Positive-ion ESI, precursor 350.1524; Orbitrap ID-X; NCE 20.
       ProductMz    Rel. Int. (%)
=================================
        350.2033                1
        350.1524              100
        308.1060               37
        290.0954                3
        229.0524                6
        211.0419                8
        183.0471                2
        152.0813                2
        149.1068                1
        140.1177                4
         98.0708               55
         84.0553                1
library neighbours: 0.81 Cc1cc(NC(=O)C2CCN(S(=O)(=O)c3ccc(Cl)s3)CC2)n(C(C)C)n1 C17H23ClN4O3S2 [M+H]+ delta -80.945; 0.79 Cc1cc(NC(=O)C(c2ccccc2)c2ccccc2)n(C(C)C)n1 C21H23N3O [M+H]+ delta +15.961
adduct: [M+H]+
formula: C17H23N3O3S
neutral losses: C3H6 (propene) to 308.1060
groups: amide; sulfone; benzene ring; pyrazole
smiles: Cc1cc(NC(=O)CCCS(=O)(=O)c2ccccc2)n(C(C)C)n1
